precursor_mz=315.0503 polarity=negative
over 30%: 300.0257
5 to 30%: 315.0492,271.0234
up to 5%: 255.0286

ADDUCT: [M-H]-
CANDIDATE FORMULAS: C8H13F5O7 (-1.8 ppm), C16H12O7 (-2.3 ppm), C10H21O5PS2 (+2.4 ppm), C12H9ClN8O (-3.8 ppm), C13H12F3N2O2P (-4.0 ppm); 41 CHNOPSFCl formulas within 5 ppm
FORMULA: C16H12O7
FRAGMENTS: 300.0257 C15H8O7-, 271.0234 C14H7O6-, 255.0286 C14H7O5-
RDBE: 11
CLASS: O-methylated flavonoids
SMILES: COc1c(-c2ccc(O)c(O)c2)oc2cc(O)cc(O)c2c1=O
NAME: 3-O-Methylquercetin
REPORTED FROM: Cistus laurifolius, Vitex polygama, Vellozia streptophylla and 64 more
INSTRUMENT: Orbitrap ID-X
COLLISION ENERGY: NCE 30%
